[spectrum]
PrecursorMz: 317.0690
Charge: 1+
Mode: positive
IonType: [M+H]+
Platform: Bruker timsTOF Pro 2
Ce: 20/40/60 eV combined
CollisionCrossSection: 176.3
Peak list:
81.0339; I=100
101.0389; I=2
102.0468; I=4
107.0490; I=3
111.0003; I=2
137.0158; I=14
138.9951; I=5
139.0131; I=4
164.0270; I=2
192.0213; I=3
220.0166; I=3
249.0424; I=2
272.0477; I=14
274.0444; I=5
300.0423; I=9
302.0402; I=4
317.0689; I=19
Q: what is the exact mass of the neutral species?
316.0615
What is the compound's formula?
C16H13ClN2O3
Canonical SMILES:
O=C(Cc1coc(-c2ccc(Cl)cc2)n1)NCc1ccoc1
